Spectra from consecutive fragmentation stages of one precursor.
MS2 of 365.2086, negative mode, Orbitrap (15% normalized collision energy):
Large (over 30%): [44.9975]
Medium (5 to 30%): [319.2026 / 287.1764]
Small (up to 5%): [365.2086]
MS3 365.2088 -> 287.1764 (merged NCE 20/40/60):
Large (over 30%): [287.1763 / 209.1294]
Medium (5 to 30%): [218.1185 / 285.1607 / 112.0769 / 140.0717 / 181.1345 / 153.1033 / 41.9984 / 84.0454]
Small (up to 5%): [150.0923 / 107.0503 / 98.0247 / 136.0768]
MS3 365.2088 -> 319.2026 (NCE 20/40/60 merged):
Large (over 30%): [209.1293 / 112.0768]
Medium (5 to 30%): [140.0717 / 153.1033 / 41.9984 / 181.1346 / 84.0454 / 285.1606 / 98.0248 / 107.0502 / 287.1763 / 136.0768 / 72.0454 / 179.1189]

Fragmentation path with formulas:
C19H29N2O5- -(C2H6O3)-> C17H23N2O2-
C19H29N2O5- -(CH2O2)-> C18H27N2O3-
Adduct: [M+HCOO]-
Formula: C18H28N2O3
Name: Dap-NE
Smiles: COC(C1CCCN1)C(C)C(=O)NC(C)C(O)c1ccccc1
